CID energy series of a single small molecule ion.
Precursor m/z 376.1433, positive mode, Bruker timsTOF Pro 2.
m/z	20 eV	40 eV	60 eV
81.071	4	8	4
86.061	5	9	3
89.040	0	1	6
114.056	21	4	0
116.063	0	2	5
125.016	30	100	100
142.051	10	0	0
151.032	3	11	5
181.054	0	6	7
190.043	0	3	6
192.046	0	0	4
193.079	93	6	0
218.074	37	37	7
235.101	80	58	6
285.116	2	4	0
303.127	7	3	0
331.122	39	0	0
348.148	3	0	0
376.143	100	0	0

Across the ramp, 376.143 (C19H23ClN3O3+) is the base peak at the low end and 125.016 (C7H6Cl+) at the high end.
In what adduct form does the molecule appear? [M+H]+. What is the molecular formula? C19H22ClN3O3. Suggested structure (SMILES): NC(=O)C1CCC(c2nc(C3(c4cccc(Cl)c4)CCCCC3)no2)O1. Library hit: rac-(2R,5S)-5-{3-[1-(3-chlorophenyl)cyclohexyl]-1,2,4-oxadiazol-5-yl}oxolane-2-carboxamide.
